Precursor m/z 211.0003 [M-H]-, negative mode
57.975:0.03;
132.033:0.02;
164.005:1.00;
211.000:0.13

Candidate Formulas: C8H8N2OS2 (-1.1 ppm), C7H4N2O6 (+3.0 ppm), C5H6F2N2O3S (+4.0 ppm), C5H9O7P (-4.8 ppm); 9 CHNOPSFCl formulas within 5 ppm
Formula: C8H8N2OS2
Precursor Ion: C8H7N2OS2-
Fragments: 164.005 C7H4N2OS-; 57.975 CNS-
Smiles: CSC1=N[S+]([O-])c2ccccc2N1
Instrument: Orbitrap ID-X
Collision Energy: NCE 30%
